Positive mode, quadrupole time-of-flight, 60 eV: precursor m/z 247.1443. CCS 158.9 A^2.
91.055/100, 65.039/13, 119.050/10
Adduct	[M+H]+
Candidate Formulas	C14H18N2O2 (+0.8 ppm), C7H18N8S (-2.0 ppm), C11H19FN2O3 (-3.8 ppm), C7H15FN8O (+7.1 ppm); 8 CHNOPSFCl formulas within 10 ppm
Formula	C14H18N2O2
Fragments	119.050 C8H7O+; 91.055 C7H7+
Smiles	c1(C(=O)N2CCN(C(C)=O)CC2)ccc(C)cc1
Name	1-[4-(4-methylbenzoyl)piperazin-1-yl]ethan-1-one
